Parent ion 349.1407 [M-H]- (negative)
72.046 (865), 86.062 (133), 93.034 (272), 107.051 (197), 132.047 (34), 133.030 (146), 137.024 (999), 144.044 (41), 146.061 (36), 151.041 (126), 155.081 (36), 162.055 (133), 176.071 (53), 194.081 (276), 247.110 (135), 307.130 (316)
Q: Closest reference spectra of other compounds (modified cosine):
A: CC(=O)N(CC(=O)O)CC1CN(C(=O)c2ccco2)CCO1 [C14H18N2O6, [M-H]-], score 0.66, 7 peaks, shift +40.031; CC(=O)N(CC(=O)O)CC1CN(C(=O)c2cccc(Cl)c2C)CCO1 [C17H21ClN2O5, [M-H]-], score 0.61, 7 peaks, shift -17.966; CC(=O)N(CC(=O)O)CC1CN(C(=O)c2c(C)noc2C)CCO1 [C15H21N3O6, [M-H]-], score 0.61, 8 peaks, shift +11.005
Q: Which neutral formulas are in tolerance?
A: C17H22N2O6 (+0.5 ppm), C17H28ClFO2S (-0.8 ppm), C8H25ClFN8O2P (-8.8 ppm), C19H24FO3P (+9.3 ppm); 72 CHNOPSFCl formulas within 10 ppm
Q: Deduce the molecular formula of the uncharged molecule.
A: C17H22N2O6
Q: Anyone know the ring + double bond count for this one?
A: 8
Q: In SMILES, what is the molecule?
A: COc1ccccc1C(=O)N1CCOC(CN(CC(=O)O)C(C)=O)C1
Q: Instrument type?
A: Bruker timsTOF Pro 2
Q: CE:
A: 40 eV
Q: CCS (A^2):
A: 176.6
